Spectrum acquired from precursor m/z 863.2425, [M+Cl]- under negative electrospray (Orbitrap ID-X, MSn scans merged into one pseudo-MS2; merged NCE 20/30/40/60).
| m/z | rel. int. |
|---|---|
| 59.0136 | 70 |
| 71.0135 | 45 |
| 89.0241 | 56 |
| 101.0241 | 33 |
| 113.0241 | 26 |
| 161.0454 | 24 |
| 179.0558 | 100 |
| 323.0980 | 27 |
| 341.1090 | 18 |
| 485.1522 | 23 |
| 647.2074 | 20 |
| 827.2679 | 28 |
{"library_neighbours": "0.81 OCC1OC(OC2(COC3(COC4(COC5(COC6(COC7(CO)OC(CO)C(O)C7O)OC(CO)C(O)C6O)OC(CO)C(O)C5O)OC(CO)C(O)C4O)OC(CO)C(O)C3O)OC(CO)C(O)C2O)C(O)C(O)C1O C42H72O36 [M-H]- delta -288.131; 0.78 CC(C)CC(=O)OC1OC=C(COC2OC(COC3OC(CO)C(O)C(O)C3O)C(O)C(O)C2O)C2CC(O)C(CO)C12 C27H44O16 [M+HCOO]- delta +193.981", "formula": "C30H52O26", "diagnostic_ions": "113.0241 = hexuronic-acid or hexose ring fragment; 59.0136 = acetate or sugar cross-ring ion", "class": "Organooxygen compounds / Carbohydrates and carbohydrate conjugates", "np_class": "Carbohydrates / Saccharides", "smiles": "OCC1OC(OC2(COC3(COC4(COC5(CO)OC(CO)C(O)C5O)OC(CO)C(O)C4O)OC(CO)C(O)C3O)OC(CO)C(O)C2O)C(O)C(O)C1O", "name": "1F-Fructofuranosylnystose", "reported_from": "Saussurea costus, Allium cepa"}
